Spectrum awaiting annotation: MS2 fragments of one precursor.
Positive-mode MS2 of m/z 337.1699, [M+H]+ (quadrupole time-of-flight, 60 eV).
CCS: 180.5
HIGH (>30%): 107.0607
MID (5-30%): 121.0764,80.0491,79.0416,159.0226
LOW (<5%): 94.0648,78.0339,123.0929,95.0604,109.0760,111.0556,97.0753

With [M+H]+ as the ion type, we get M = 337.1699 - 1.0073 = 336.1626.
Elemental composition C16H24N4O2S (+1.9 ppm, RDBE 7), picked from 43 formulas within 10 ppm.
Peak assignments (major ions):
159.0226 C5H7N2O2S+, loss of C11H18N2
121.0764 C7H9N2+, loss of C9H16N2O2S
107.0607 C6H7N2+, loss of C10H18N2O2S
94.0648 C6H8N+, loss of C10H17N3O2S
80.0491 C5H6N+, loss of C11H19N3O2S
79.0416 C5H5N+, loss of C11H20N3O2S
Suggested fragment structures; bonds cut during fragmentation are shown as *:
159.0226 *n1nc(C)c(S(*)(=O)=O)c1C
121.0764 *N(CC)c1ccncc1
80.0491 *c1ccncc1
79.0416 *c1ccncc1
Assigned: N-ethyl-3,5-dimethyl-1-(2-methylpropyl)-N-(pyridin-4-yl)-1H-pyrazole-4-sulfonamide / C16H24N4O2S / CCN(c1ccncc1)S(=O)(=O)c1c(C)nn(CC(C)C)c1C
